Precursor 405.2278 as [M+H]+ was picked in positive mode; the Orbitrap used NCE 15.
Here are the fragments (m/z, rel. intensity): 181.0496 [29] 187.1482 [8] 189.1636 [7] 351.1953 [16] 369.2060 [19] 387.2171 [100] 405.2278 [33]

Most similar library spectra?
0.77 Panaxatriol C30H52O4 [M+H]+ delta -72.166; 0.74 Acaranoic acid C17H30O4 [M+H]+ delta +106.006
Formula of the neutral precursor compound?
C23H32O6
Name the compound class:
Organoheterocyclic compounds > Benzofurans
Present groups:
aldehyde; phenol; alcohol; benzene ring
Which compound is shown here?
Mer NF5003B
Structural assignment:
O=Cc1c(CO)cc(O)c2c1OC1(C2)C(C)CCC2C(C)(C)C(O)C(O)CC21C
What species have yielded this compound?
Stachybotrys chartarum
